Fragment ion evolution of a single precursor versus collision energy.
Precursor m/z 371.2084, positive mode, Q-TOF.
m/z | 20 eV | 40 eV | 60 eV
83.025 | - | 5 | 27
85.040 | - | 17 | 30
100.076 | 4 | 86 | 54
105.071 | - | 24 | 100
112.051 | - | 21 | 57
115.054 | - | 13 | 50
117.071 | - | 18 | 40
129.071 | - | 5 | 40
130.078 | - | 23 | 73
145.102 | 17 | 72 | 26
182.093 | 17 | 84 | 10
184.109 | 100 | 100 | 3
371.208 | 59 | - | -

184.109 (C8H14N3O2+) dominates at low energy and 105.071 (C8H9+) at high energy.
Name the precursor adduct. [M+H]+
What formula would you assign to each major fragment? 184.109 C8H14N3O2+; 182.093 C8H12N3O2+; 145.102 C11H13+; 130.078 C10H10+; 129.071 C10H9+; 117.071 C9H9+; 115.054 C9H7+; 112.051 C4H6N3O+
Best-fit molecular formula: C20H26N4O3
What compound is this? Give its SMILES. Cc1nnc(C2CN(C(=O)NC3CC(c4ccccc4C)C3)CC(C)O2)o1
